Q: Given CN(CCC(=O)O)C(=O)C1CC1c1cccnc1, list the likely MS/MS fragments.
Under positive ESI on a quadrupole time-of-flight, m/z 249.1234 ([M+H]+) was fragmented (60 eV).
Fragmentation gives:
strong (>30%): 118.066 117.058 91.055
medium (5-30%): 90.047
weak (<5%): 146.060 128.050 101.039 92.050 89.039 65.039
CCS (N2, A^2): 159.7
